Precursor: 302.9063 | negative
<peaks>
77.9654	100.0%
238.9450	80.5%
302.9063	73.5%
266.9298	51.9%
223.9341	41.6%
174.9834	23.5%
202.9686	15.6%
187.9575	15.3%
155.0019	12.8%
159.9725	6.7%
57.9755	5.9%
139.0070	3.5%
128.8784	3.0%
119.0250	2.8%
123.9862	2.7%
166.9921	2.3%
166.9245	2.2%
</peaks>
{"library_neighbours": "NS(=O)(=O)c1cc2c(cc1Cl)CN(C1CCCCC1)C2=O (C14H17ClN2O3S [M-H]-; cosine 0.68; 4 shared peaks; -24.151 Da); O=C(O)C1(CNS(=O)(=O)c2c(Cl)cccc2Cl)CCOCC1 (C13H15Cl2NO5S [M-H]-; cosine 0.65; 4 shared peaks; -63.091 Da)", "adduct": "[M-H]-", "formula": "C6H6Cl2N2O4S2", "class": "Benzenesulfonamides", "smiles": "NS(=O)(=O)c1cc(Cl)c(Cl)c(S(N)(=O)=O)c1", "name": "dichlorphenamide", "instrument": "Orbitrap ID-X", "collision_energy": "NCE 30"}
